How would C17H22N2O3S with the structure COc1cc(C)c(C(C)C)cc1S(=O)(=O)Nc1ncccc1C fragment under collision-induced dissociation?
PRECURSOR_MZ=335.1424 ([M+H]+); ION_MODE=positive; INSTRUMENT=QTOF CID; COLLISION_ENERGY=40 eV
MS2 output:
(77.0387 0.09)[C6H5+] (91.0546 0.19)[C7H7+] (93.0704 0.16)[C7H9+] (105.0703 1.00)[C8H9+] (107.0860 0.06) (108.0686 0.22)[C6H8N2+]
(109.0663 0.11) (121.0652 0.39)[C8H9O+] (133.0651 0.17) (133.1018 0.28)[C10H13+] (135.0812 0.07) (148.0891 0.09)[C10H12O+]
(149.0960 0.11)[C10H13O+] (151.1122 0.09)[C10H15O+] (179.1072 0.16) (227.1180 0.07)
CCS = 180.1
